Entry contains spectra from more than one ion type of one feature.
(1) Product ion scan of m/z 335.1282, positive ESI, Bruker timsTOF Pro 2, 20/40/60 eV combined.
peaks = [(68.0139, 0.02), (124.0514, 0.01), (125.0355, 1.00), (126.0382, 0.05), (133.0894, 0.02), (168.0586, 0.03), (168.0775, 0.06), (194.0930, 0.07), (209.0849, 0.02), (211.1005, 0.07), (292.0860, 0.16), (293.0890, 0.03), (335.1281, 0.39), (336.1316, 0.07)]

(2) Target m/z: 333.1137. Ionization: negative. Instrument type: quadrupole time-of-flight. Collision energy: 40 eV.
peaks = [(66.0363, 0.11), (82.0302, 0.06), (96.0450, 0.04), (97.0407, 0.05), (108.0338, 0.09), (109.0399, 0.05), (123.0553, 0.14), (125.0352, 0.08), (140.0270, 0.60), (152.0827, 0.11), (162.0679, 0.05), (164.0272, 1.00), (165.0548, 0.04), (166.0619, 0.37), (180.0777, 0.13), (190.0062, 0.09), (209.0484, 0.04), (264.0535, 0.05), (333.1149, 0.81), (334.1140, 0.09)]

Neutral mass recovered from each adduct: 334.1209 from 335.1282 as [M+H]+, 334.1210 from 333.1137 as [M-H]-.
- Which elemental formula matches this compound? C16H19ClN4O2
- Fragment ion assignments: from the [M-H]- precursor, 180.0777 C8H10N3O2-, 166.0619 C7H8N3O2-, 164.0272 C9H7ClN-, 152.0827 C7H10N3O-, 140.0270 C7H7ClN-
- Can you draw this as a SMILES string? Cc1c(Cl)cccc1N1CCN(C(=O)c2cc(O)n(C)n2)CC1
